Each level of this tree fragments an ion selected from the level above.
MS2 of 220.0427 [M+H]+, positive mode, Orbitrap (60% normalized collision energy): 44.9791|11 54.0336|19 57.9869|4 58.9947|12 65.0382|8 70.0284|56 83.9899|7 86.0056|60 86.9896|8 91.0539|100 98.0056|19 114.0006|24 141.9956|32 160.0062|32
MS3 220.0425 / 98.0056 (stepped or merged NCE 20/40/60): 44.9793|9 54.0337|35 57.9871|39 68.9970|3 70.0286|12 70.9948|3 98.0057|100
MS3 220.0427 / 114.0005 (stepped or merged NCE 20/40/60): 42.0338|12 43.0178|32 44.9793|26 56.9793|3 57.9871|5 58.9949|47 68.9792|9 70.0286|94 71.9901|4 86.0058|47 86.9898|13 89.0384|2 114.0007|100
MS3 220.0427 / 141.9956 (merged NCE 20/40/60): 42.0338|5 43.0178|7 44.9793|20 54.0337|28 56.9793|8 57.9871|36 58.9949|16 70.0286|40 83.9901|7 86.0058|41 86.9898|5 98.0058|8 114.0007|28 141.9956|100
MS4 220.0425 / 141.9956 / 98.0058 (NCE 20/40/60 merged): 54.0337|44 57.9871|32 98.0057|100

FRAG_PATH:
C11H10NO2S+, minus C7H6O2 gives C4H4NS+
C11H10NO2S+, minus C7H6O gives C4H4NOS+
C11H10NO2S+, minus C6H6 gives C5H4NO2S+, minus CO2 gives C4H4NS+
Which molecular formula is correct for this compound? C11H9NO2S. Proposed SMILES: O=C(O)c1cnc(Cc2ccccc2)s1.
